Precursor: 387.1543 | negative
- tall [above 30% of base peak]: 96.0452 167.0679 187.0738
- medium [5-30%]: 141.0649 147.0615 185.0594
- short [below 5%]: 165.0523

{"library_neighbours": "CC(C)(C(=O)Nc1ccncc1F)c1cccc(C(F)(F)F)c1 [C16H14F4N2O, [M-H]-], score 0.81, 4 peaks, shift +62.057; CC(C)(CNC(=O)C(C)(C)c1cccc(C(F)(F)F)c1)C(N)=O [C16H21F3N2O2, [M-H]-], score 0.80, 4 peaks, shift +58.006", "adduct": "[M+HCOO]-", "neutral_mass": "342.1555", "candidate_formulas": "C17H21F3N2O2 (+1.7 ppm), C15H18N8O2 (+2.4 ppm), C16H26ClF3O2 (-3.6 ppm), C14H22N4O6 (+6.3 ppm), C20H18N6 (-9.3 ppm); 55 CHNOPSFCl formulas within 10 ppm", "formula": "C17H21F3N2O2", "rdbe": "7", "groups": "amide, lactam, benzene ring, trifluoromethyl", "name": "N-{2-methyl-2-[3-(trifluoromethyl)phenyl]propyl}-6-oxopiperidine-3-carboxamide", "smiles": "CC(C)(CNC(=O)C1CCC(=O)NC1)c1cccc(C(F)(F)F)c1", "instrument": "Bruker timsTOF Pro 2", "collision_energy": "60 eV", "ccs": "189.0"}
